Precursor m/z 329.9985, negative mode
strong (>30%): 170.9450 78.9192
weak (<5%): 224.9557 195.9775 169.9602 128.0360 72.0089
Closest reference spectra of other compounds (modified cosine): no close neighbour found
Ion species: [M-H]-
Best-fit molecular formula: C12H14BrNO5
MS2 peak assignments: 195.9775 C8H7BrN-, 170.9450 C6H4BrO-, 78.9192 Br-
Please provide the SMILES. CC(Oc1ccccc1Br)C(=O)NC(CO)C(=O)O
Which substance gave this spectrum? 2-[2-(2-bromophenoxy)propanamido]-3-hydroxypropanoic acid
MS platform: Bruker timsTOF Pro 2
Which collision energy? 40 eV
CCS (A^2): 167.6
